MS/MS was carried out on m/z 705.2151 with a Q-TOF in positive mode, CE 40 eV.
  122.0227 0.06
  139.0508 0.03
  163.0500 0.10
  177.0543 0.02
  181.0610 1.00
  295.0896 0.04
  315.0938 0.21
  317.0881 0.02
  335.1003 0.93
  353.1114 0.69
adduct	[2M+H]+
formula	C17H15F3N2O3
fragments	335.1003 C17H14F3N2O2+; 315.0938 C17H13F2N2O2+; 181.0610 C8H9N2O3+; 163.0500 C8H7N2O2+; 122.0227 C6H4NO2+
smiles	O=C(c1cccc(=O)[nH]1)N1CC(O)CC1c1cccc(C(F)(F)F)c1
